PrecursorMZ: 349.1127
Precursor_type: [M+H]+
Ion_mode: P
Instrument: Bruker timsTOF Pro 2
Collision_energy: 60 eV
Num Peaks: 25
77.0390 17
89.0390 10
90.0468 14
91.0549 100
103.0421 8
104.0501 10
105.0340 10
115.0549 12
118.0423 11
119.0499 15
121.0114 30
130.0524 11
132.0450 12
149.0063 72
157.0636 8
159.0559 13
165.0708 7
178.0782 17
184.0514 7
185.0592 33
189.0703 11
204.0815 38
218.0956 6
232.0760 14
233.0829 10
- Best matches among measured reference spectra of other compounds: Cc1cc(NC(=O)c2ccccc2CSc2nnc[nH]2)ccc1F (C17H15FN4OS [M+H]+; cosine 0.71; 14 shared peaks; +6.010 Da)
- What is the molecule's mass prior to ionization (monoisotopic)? 348.1045
- Best-fit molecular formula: C19H16N4OS
- Assign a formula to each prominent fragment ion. 204.0815 C15H10N+; 149.0063 C8H5OS+; 121.0114 C7H5S+; 91.0549 C7H7+; 77.0390 C6H5+
- Can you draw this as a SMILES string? c1nnc(SCc2ccccc2C(=O)N(C)c2cccc(C#C)c2)[nH]1
